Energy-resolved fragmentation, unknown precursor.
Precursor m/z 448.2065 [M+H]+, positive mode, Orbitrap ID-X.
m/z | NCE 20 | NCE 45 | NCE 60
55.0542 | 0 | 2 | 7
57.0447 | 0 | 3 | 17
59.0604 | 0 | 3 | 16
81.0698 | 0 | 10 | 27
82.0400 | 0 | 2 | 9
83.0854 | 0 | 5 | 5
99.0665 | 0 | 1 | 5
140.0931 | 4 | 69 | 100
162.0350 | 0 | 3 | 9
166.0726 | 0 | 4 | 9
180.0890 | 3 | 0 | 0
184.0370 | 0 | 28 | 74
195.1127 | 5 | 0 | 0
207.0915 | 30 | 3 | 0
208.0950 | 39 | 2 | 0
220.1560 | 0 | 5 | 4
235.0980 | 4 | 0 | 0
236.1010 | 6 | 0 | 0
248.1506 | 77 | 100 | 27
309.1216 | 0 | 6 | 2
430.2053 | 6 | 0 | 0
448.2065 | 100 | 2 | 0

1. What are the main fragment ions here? 248.1506 C12H18N5O+, 184.0370 C9H5F3N+, 140.0931 C5H10N5+, 81.0698 C6H9+
2. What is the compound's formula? C21H24F3N7O
3. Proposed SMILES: CNc1nc(C)nc(NC2CCCC(C(=O)NCc3ccc(C#N)cc3C(F)(F)F)C2)n1
